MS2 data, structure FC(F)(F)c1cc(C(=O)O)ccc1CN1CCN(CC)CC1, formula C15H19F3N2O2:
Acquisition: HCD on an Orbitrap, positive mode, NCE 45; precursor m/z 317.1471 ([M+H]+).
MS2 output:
44.049 <3.1> 56.049 <3.2> 57.057 <10.6> 58.065 <49.8> 71.072 <7.1> 72.080 <100.0> 84.080 <4.3> 99.091 <28.3> 113.107 <5.0> 114.115 <7.7> 203.031 <5.8> 226.067 <3.0> 246.073 <3.1> 257.128 <2.0> 317.147 <14.5>
